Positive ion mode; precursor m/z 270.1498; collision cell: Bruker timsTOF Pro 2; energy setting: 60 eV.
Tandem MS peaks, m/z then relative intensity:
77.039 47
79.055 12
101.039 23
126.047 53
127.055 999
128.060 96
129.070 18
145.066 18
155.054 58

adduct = [M+H]+
formula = C17H19NO2
fragments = 127.055 C10H7+; 126.047 C10H6+; 77.039 C6H5+
smiles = N(CC1CCCC1O)C(=O)c1ccc2ccccc2c1
